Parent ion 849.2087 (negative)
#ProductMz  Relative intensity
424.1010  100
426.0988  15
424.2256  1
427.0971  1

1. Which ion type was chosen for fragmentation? [2M-H]-
2. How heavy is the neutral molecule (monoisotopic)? 425.1079
3. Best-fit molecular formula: C18H23N3O5S2
4. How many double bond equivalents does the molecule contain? 9
5. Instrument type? Bruker timsTOF Pro 2
6. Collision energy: 40 eV
7. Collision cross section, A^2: 270.9
